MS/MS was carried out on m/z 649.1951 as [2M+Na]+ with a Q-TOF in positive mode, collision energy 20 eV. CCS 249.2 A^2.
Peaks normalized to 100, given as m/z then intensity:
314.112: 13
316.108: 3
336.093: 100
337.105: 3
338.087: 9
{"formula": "C12H19N5OS2"}
